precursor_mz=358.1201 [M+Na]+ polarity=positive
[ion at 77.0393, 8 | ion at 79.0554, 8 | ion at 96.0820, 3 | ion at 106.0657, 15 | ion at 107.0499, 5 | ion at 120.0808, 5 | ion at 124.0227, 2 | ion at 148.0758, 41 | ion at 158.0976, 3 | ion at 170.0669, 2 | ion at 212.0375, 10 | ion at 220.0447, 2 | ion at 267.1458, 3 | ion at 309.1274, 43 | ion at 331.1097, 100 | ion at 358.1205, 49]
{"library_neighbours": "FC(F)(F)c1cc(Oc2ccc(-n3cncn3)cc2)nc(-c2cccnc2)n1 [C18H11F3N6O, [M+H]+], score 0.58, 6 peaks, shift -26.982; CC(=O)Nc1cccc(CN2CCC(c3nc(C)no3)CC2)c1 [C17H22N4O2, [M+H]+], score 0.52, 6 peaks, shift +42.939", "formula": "C16H21N3O3S", "diagnostic_ions": "77.0393 = phenyl", "groups": "amide; nitrile; sulfonamide; benzene ring", "smiles": "c1cc(S(=O)(=O)N(C)C(C)(C#N)C2CC2)cc(NC(C)=O)c1C", "instrument": "Bruker timsTOF Pro 2", "collision_energy": "stepped 20/40/60 eV", "ccs": "263.1"}
